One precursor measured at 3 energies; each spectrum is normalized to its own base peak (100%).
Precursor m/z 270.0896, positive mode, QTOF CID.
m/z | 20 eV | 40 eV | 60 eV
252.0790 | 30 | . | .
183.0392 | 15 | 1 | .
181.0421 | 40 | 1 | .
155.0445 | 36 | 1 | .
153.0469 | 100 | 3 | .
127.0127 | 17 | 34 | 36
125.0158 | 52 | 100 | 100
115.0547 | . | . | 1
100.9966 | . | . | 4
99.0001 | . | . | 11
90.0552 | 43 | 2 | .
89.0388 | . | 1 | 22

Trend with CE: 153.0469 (C9H10Cl+) dominant early, 125.0158 (C7H6Cl+) dominant late.
How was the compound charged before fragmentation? [M+H]+
Best-fit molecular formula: C13H16ClNO3
Tentative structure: CC(Cc1cccc(Cl)c1)C(=O)NCCC(=O)O
Known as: 3-{2-[(3-chlorophenyl)methyl]propanamido}propanoic acid
